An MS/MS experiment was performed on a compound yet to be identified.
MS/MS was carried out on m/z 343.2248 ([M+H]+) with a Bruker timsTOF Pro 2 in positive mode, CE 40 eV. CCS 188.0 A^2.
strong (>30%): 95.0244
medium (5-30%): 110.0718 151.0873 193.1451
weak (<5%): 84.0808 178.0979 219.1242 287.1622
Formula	C18H26N6O
Groups	amide, aniline nitrogen, piperidine, pyrazole
Smiles	C1CC(Nc2ccc(C)nn2)CCN1C(=O)c1cnn(C(C)(C)C)c1
